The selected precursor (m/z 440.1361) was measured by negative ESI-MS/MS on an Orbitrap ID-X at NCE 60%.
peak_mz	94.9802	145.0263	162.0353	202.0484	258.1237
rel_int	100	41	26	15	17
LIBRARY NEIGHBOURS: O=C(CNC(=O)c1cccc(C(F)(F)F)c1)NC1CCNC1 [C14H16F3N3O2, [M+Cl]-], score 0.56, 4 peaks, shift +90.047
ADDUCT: [M+Cl]-
CANDIDATE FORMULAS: C12H24F4N7O2P (+0.4 ppm), C21H22F3N3O2 (+0.7 ppm), C19H19N9O2 (+1.3 ppm), C26H25ClFN (+1.8 ppm); 61 CHNOPSFCl formulas within 5 ppm
FORMULA: C21H22F3N3O2
FRAGMENTS: 202.0484 C9H7F3NO-
RDBE: 11
SMILES: O=C(CNC(=O)c1cccc(C(F)(F)F)c1)NC1CCN(Cc2ccccc2)C1
